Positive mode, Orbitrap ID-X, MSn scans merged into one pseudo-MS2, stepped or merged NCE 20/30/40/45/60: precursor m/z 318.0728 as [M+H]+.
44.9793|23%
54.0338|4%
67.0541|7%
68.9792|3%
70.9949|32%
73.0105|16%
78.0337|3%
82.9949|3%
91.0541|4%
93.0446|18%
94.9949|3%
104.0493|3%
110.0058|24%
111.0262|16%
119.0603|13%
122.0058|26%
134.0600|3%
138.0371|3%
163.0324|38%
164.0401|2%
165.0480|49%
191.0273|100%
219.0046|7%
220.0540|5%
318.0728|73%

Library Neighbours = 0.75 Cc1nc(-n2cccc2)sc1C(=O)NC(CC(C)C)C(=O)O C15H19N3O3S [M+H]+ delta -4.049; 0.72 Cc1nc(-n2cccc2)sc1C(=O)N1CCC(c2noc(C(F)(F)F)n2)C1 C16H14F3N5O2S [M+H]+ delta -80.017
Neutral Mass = 317.0657
Candidate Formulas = C12H11ClF3N5 (0.0 ppm), C15H15N3OS2 (-0.4 ppm), C11H12FN3O7 (-1.3 ppm), C9H12ClF4N5O (-3.6 ppm), C23H8FN (+4.6 ppm); 32 CHNOPSFCl formulas within 5 ppm
Formula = C15H15N3OS2
Fragments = 191.0273 C9H7N2OS+, 165.0480 C8H9N2S+, 163.0324 C8H7N2S+
Groups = amide; thiophene; thiazole
Smiles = Cc1nc(-n2cccc2)sc1C(=O)NCCc1ccsc1
